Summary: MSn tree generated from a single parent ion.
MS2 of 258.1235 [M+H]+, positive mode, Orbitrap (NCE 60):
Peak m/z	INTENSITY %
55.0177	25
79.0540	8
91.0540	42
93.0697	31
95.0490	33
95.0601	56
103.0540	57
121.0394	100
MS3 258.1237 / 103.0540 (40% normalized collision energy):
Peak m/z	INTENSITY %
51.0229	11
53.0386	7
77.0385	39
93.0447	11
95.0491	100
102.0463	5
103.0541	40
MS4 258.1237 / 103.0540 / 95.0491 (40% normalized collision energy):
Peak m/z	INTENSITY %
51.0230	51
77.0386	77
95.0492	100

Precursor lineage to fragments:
C14H16N3O2+, minus C6H9N3O2 gives C8H7+
What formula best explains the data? C14H15N3O2. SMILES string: O=C(Nc1ccncc1)N1CCCC1c1ccco1.
